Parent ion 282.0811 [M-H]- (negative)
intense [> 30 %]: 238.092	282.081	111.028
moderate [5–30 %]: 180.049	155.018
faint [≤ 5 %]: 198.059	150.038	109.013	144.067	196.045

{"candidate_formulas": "C13H17NO4S (+1.9 ppm), C6H12ClF2N9 (+4.1 ppm), C10H15F2NO6 (+5.8 ppm), C13H14FNO5 (+9.8 ppm); 27 CHNOPSFCl formulas within 10 ppm", "formula": "C13H17NO4S", "precursor_ion": "C13H16NO4S-", "fragments": "238.092 C12H16NO2S-, 180.049 C9H10NOS-, 111.028 C6H7S-", "groups": "carboxylic acid, amide, morpholine, thiophene", "smiles": "Cc1cc(C(=O)N2CCOCC2CC(=O)O)c(C)s1", "name": "2-[4-(2,5-dimethylthiophene-3-carbonyl)morpholin-3-yl]acetic acid", "instrument": "Bruker timsTOF Pro 2", "collision_energy": "20/40/60 eV combined", "ccs": "166.8"}
